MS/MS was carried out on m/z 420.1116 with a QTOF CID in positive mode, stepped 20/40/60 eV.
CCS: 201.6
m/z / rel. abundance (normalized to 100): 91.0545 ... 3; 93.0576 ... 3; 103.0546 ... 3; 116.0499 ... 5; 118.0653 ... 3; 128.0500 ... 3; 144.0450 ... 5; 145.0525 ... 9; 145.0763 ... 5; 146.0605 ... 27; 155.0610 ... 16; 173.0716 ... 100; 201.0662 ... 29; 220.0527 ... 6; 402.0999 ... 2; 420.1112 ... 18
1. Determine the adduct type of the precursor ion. [M+H]+
2. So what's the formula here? C23H18ClN3O3
3. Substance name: N-[4-(2-chlorophenoxy)phenyl]-2-(3-methyl-4-oxo-3,4-dihydrophthalazin-1-yl)acetamide
4. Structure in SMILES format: Cn1nc(CC(=O)Nc2ccc(Oc3ccccc3Cl)cc2)c2ccccc2c1=O
